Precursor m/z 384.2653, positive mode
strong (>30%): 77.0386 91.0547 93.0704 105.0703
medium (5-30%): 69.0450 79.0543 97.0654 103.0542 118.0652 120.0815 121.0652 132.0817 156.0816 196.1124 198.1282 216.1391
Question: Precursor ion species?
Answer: [M+H]+
Question: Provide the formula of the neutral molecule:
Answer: C23H33N3O2
Question: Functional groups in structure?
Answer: alcohol, secondary amine, benzene ring, pyrazole
Question: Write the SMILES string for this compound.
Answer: OC1CC(Cn2cccn2)CC1NCc1ccccc1COC1CCCCC1
Question: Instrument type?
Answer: Bruker timsTOF Pro 2
Question: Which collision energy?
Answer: 60 eV
Question: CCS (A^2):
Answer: 190.7
